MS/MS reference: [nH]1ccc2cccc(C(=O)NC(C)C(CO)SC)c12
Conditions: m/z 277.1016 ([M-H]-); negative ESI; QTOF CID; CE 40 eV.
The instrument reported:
strong (>30%): 116.0508 [C8H6N-] 141.0461 [C9H5N2-] 159.0570 [C9H7N2O-]
medium (5-30%): 114.0357 [C8H4N-] 158.0618 [C10H8NO-] 170.0606 [C11H8NO-] 199.0885 [C12H11N2O-] 211.0872 [C13H11N2O-]
CCS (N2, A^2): 162.4
